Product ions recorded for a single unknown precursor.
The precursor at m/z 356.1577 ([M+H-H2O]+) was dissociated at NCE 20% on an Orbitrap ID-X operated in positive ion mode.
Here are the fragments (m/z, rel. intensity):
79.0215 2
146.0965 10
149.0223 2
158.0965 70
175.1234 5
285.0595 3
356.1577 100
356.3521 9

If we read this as [M+H-H2O]+, the neutral should be 356.1577 + 17.0033 = 373.1610 Da.
Elemental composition C17H22F3N3O3 (-0.9 ppm, RDBE 7), picked from 38 formulas within 5 ppm.
Breaking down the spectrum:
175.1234 C11H15N2+, loss of C6H6F3NO2
158.0965 C11H12N+, loss of C6H9F3N2O2
146.0965 C10H12N+, loss of C7H9F3N2O2
What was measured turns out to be CC(C)(NC(=O)C(F)(F)F)C(=O)N1CCC(O)(Cc2ccccn2)CC1, i.e. C17H22F3N3O3.
